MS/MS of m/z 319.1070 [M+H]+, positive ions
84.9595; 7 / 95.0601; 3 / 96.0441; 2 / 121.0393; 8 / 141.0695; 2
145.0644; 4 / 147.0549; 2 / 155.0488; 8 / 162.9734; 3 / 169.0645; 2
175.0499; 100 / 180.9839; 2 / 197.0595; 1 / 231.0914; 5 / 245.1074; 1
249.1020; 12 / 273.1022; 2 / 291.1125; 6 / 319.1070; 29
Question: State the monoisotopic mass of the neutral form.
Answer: 318.1004
Question: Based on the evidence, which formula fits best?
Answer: C19H14N2O3
Question: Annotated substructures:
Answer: imide; ketone; benzene ring; pyridine
Question: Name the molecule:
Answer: 11-(3-pyridinyl)-11-azatetracyclo[6.5.2.0~2,7~.0~9,13~]pentadeca-2,4,6-triene-10,12,14-trione
Question: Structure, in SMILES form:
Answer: O=C1CC2c3ccccc3C1C1C(=O)N(c3cccnc3)C(=O)C21
Question: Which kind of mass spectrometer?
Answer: Orbitrap ID-X
Question: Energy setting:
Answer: 45% (normalized)
